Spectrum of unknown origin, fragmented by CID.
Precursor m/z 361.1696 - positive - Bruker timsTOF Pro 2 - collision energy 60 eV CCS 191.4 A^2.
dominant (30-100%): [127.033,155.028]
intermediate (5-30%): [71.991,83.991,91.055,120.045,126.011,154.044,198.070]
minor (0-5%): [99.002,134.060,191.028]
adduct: [M+H]+
formula: C18H24N4O2S
groups: amide; aniline nitrogen; benzene ring; piperazine; thiazole
smiles: CCNc1nc(C(=O)N2CCN(c3ccccc3OCC)CC2)cs1
name: 4-[4-(2-ethoxyphenyl)piperazine-1-carbonyl]-N-ethyl-1,3-thiazol-2-amine
